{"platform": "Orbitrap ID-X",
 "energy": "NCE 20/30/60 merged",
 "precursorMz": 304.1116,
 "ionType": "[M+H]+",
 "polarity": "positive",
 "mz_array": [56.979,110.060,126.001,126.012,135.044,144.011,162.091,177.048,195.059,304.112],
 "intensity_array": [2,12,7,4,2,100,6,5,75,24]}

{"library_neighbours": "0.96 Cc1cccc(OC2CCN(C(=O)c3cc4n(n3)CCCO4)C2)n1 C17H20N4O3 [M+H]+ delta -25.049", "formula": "C15H17N3O2S", "precursor_ion": "C15H18N3O2S+", "smiles": "Cc1ccc(OC2CCN(C(=O)c3csc(C)n3)C2)nc1"}
